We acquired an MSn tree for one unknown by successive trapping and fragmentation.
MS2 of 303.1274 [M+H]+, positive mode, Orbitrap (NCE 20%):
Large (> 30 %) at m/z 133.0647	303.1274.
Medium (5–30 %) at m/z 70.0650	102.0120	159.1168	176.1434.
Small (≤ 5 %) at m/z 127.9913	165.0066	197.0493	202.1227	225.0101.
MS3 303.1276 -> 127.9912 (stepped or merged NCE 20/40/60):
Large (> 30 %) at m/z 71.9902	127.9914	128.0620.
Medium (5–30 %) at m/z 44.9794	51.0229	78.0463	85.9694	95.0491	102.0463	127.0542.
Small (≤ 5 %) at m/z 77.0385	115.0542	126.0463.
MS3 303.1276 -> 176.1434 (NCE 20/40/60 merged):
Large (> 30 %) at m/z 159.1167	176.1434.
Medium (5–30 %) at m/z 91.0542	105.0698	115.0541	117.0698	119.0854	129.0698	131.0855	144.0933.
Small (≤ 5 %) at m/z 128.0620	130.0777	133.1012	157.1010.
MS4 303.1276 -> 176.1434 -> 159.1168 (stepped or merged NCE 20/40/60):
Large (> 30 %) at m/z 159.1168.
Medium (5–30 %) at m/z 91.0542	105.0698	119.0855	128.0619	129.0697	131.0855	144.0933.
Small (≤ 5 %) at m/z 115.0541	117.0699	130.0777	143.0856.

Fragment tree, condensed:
C15H19N4OS+ -(C12H17N)-> C3H2N3OS+
C15H19N4OS+ -(C3HN3OS)-> C12H18N+ -(H3N)-> C12H15+
{"formula": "C15H18N4OS", "smiles": "C1CCC(c2cc(C)ccc2C)N1C(=O)Nc1cnns1", "name": "2-(2,5-dimethylphenyl)-N-(1,2,3-thiadiazol-5-yl)pyrrolidine-1-carboxamide"}
